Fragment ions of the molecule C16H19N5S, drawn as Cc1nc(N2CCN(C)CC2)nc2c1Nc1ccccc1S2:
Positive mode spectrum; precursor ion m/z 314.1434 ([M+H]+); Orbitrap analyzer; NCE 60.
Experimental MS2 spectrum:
Dominant (> 30 %): m/z 173.017 [C9H5N2S+], 257.086 [C13H13N4S+]
Intermediate (5–30 %): m/z 79.021, 84.081 [C5H10N+], 148.021, 225.114 [C13H13N4+], 230.063 [C11H10N4S+]
Minor (≤ 5 %): m/z 42.034 [C2H4N+], 58.065 [C3H8N+], 107.085, 146.006, 187.032, 214.043 [C11H8N3S+], 223.098 [C13H11N4+], 231.070 [C11H11N4S+], 243.070 [C12H11N4S+]
